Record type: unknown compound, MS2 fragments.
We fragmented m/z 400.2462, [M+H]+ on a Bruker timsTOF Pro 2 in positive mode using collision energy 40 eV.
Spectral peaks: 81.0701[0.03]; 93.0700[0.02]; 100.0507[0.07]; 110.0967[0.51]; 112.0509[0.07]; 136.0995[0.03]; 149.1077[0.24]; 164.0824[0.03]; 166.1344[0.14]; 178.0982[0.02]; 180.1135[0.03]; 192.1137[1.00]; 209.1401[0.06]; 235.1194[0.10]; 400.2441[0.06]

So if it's [M+H]+, the molecule itself is 400.2462 - 1.0073 = 399.2389 Da.
Elemental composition C20H29N7O2 (+1.6 ppm, RDBE 10), picked from 48 formulas within 10 ppm.
Interpreting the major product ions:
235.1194 C11H15N4O2+, loss of C9H15N3
192.1137 C10H14N3O+, loss of C10H16N4O
166.1344 C9H16N3+, loss of C11H14N4O2
149.1077 C9H13N2+, loss of C11H17N5O2
112.0509 C4H6N3O+, loss of C16H24N4O
110.0967 C7H12N+, loss of C13H18N6O2
100.0507 C3H6N3O+, loss of C17H24N4O
Structural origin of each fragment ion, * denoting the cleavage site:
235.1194 *C(=O)N1CCC(C2CC2)C1c1n[nH]c(=O)n1C
192.1137 *C(=O)NCCc1ccc(N(C)C)nc1
166.1344 *NCCc1ccc(N(C)C)nc1
149.1077 *CCc1ccc(N(C)C)nc1
Identified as CN(C)c1ccc(CCNC(=O)N2CCC(C3CC3)C2c2n[nH]c(=O)n2C)cn1 (molecular formula C20H29N7O2).
